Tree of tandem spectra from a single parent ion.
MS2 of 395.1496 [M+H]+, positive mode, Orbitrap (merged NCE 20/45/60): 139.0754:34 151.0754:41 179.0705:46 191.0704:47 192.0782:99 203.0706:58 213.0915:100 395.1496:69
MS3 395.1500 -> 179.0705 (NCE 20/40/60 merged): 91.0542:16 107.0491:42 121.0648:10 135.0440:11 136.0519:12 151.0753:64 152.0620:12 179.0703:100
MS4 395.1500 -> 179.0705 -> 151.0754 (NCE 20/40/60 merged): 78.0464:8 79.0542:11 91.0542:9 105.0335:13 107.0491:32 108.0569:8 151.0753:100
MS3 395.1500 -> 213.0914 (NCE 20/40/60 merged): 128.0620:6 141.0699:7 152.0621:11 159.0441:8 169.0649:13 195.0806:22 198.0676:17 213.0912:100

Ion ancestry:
C23H23O6+ -(C13H12O3)-> C10H11O3+ -(CO)-> C9H11O2+
C23H23O6+ -(C9H10O4)-> C14H13O2+
- Give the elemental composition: C23H22O6
- Write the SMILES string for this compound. COc1cc2c(cc1OC)C1C(=O)c3ccc4c(c3OC1CO2)C=CC(C)(C)O4
- Any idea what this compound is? Deguelin
- Family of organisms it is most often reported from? Fabaceae
